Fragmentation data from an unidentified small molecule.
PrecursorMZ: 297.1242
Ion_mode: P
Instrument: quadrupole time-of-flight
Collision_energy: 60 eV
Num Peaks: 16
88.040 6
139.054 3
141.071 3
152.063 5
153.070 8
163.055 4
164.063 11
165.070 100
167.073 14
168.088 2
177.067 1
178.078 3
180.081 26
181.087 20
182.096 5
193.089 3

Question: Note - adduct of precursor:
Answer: [M+H]+
Question: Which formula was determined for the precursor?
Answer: C17H17N2O3+
Question: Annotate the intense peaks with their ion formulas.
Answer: 182.096 C13H12N+; 180.081 C13H10N+; 167.073 C12H9N+; 165.070 C13H9+; 164.063 C13H8+; 153.070 C12H9+; 152.063 C12H8+; 88.040 C3H6NO2+
Question: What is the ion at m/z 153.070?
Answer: C12H9+
Question: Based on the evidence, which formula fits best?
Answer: C17H16N2O3
Question: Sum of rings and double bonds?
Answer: 11
Question: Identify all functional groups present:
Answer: amide; methoxy; carbamate; benzene ring
Question: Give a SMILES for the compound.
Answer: COC(=O)NCC(=O)Nc1ccc2c(c1)Cc1ccccc1-2
